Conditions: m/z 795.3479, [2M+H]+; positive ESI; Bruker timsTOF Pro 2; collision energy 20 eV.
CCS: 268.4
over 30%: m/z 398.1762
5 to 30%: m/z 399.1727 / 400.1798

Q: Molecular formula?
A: C19H23N7OS
Q: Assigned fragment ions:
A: 398.1762 C19H24N7OS+
